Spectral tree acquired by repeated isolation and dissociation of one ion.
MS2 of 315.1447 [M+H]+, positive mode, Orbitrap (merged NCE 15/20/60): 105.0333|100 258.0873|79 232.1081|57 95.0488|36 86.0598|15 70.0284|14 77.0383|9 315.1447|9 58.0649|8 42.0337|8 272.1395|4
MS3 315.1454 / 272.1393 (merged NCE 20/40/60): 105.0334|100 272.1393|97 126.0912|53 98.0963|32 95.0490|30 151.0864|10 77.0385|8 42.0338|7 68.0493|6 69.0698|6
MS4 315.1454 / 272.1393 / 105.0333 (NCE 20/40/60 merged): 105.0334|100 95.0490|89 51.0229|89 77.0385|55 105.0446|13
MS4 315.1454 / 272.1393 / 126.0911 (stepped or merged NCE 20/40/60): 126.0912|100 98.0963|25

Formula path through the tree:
C16H19N4O3+, minus CHNO gives C15H18N3O2+, minus C8H6N2O gives C7H12NO+
formula	C16H18N4O3
smiles	O=C(NC1CC1)N1CCOC(c2noc(-c3ccccc3)n2)C1
